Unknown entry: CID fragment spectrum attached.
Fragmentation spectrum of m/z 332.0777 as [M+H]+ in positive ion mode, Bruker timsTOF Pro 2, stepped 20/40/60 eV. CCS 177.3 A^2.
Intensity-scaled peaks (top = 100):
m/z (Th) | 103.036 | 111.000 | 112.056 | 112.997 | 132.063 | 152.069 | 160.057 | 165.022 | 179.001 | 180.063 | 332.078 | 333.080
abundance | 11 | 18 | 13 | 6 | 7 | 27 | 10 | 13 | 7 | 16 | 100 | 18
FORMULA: C14H13ClF3N3O
SMILES: CN1CC(c2nc(-c3cccc(Cl)c3)no2)C(C(F)(F)F)C1
NAME: 3-(3-chlorophenyl)-5-[1-methyl-4-(trifluoromethyl)pyrrolidin-3-yl]-1,2,4-oxadiazole
